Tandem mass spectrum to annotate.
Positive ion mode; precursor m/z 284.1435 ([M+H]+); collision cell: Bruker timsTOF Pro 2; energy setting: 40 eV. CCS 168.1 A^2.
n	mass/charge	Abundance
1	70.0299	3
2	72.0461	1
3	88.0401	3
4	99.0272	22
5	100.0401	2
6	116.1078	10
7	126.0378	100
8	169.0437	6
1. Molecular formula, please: C13H21N3O2S
2. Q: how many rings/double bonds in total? 5
3. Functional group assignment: urea, morpholine, thiazole
4. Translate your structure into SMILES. O1CCN(C(=O)NCc2ncc(CC)s2)C(CC)C1
5. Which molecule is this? 3-ethyl-N-[(5-ethyl-1,3-thiazol-2-yl)methyl]morpholine-4-carboxamide
